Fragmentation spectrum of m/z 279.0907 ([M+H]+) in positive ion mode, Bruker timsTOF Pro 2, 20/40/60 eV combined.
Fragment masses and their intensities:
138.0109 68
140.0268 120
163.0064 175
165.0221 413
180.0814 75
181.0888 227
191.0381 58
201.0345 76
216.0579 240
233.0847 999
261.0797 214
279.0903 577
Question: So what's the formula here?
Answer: C14H15ClN2O2
Question: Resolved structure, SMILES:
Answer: CC1(C(=O)O)CCN(c2c(Cl)cccc2C#N)CC1
Question: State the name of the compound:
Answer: 1-(2-chloro-6-cyanophenyl)-4-methylpiperidine-4-carboxylic acid
